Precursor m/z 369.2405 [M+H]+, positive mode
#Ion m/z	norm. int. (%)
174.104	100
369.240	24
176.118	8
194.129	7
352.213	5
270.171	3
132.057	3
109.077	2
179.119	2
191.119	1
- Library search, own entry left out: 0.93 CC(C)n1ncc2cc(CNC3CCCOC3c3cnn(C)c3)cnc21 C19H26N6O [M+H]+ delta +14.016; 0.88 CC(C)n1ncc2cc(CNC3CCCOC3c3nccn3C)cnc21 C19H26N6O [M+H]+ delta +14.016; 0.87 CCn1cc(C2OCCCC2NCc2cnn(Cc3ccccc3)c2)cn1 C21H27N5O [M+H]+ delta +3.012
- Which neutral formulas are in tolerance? C20H28N6O (+2.1 ppm), C20H36N2S2 (+3.3 ppm), C14H33ClN6O3 (+8.0 ppm); 35 CHNOPSFCl formulas within 10 ppm
- Formula: C20H28N6O
- Exercise: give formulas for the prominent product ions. 352.213 C20H26N5O+, 194.129 C10H16N3O+, 176.118 C10H14N3+, 174.104 C10H12N3+
- SMILES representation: CCn1cc(C2OCCCC2NCc2cnc3c(cnn3C(C)C)c2)cn1
- MS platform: Bruker timsTOF Pro 2
- Energy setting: 20 eV
- CCS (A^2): 194.8
